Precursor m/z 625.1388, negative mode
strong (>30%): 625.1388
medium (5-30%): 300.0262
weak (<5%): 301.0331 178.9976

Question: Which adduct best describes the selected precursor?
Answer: [M-H]-
Question: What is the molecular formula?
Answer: C27H30O17
Question: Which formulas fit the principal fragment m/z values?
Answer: 301.0331 C15H9O7-, 300.0262 C15H8O7-
Question: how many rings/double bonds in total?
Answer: 13
Question: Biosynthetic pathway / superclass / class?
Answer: Shikimates and Phenylpropanoids / Flavonoids
Question: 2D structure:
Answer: O=c1c(OC2OC(CO)C(O)C(O)C2OC2OC(CO)C(O)C(O)C2O)c(-c2ccc(O)c(O)c2)oc2cc(O)cc(O)c12
Question: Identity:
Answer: Baimaside
Question: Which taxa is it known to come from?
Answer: Equisetum arvense, Warburgia stuhlmannii, Thevetia peruviana, Ranunculus peltatus, among others
Question: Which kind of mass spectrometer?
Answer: Orbitrap ID-X
Question: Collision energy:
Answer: NCE 20
